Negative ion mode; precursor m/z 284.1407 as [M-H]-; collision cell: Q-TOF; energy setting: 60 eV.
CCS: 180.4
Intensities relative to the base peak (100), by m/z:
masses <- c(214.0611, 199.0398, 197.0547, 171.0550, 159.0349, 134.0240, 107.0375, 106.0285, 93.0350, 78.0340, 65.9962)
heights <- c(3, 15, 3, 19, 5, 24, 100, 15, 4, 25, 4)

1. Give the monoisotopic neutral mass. 285.1477
2. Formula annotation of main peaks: 134.0240 C7H4NO2-; 107.0375 C6H5NO-; 78.0340 C5H4N-
3. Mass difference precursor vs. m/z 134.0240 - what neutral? C9H14N2
4. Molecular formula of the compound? C16H19N3O2
5. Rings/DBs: 9
6. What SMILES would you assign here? Cn1cc(C(=O)Nc2ccc(OC3CCCC3)cc2)cn1
